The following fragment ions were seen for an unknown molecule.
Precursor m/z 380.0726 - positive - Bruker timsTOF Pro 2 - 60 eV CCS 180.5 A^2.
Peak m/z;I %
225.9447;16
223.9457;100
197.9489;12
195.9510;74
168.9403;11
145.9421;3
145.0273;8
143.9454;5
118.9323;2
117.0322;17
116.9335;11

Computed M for [M+H]+: 380.0726 - 1.0073 = 379.0653
Elemental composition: C15H18BrN5O2, +2.5 ppm, RDBE 9.
Annotated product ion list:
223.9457 C7H3BrN3O+, loss of C8H16N2O
195.9510 C6H3BrN3+, loss of C9H16N2O2
Fragment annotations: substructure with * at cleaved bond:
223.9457 *C(=O)c1cnn2cc(Br)cnc12
195.9510 *c1cnn2cc(Br)cnc12
Answer: 2-(1-{6-bromopyrazolo[1,5-a]pyrimidine-3-carbonyl}piperidin-4-yl)-N-methylacetamide; C15H18BrN5O2; CNC(=O)CC1CCN(C(=O)c2cnn3cc(Br)cnc23)CC1
